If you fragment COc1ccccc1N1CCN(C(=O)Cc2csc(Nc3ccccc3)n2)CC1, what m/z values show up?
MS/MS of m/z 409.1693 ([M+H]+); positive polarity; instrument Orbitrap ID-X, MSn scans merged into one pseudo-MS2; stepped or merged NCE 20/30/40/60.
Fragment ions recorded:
moz <- c(65.0385, 70.9949, 86.0058, 98.9899, 114.0008, 118.0651, 120.0443, 121.0521, 145.0760, 150.0913, 189.0481, 193.1335, 217.0431, 260.0852, 286.1011, 409.1693)
rel_int <- c(9, 16, 20, 13, 22, 10, 38, 10, 7, 30, 45, 86, 100, 11, 10, 48)
label <- c("C5H5+", NA, "C3H4NS+", NA, NA, "C8H8N+", "C7H6NO+", "C7H7NO+", "C9H9N2+", "C9H12NO+", "C10H9N2S+", "C11H17N2O+", "C11H9N2OS+", "C13H14N3OS+", "C15H16N3OS+", "C22H25N4O2S+")
